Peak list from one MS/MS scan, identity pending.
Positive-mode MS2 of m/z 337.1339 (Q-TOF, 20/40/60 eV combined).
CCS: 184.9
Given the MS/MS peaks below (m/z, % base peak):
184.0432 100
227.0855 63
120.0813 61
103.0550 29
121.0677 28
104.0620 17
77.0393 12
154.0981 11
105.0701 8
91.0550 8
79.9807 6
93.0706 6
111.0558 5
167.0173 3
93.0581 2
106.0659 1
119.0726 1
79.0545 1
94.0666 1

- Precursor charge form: [M+H]+
- Which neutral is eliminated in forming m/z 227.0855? C5H6N2O
- Class-specific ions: 91.0550 = benzyl/tropylium; 77.0393 = phenyl
- From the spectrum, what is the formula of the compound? C15H20N4O3S
- Write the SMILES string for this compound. CC(c1ccc(S(N)(=O)=O)cc1)N(C)Cc1nc(C2CC2)no1
